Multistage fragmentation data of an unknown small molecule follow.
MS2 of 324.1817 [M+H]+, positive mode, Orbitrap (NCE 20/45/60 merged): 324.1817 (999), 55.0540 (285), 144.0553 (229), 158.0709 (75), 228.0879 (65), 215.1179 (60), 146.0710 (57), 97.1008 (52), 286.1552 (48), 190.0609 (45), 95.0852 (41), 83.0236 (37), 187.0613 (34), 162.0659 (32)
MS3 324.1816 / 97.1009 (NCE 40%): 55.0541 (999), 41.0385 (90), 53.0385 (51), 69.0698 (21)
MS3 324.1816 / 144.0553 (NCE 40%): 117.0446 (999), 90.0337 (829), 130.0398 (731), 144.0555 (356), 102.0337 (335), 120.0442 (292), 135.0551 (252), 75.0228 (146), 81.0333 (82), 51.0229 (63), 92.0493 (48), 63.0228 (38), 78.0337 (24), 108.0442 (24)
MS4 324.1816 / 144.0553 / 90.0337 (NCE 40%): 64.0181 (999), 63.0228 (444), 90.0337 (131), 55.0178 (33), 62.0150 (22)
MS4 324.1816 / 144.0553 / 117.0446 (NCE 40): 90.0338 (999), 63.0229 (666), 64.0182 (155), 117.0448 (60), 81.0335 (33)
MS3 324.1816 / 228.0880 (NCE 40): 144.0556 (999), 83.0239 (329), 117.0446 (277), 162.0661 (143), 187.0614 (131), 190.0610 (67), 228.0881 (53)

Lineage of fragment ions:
C18H22N5O+, minus C11H9N5O gives C7H13+
C18H22N5O+, minus C10H16N2O gives C8H6N3+, minus C2H2N2 gives C6H4N+
C18H22N5O+, minus C10H16N2O gives C8H6N3+, minus CHN gives C7H5N2+
C18H22N5O+, minus C7H12 gives C11H10N5O+
{"formula": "C18H21N5O", "smiles": "Cc1nnc(-c2nnc(NCC3CCCCC3)c3ccccc23)o1", "name": "N-(CYCLOHEXYLMETHYL)-4-(5-METHYL-1,3,4-OXADIAZOL-2-YL)PHTHALAZIN-1-AMINE"}
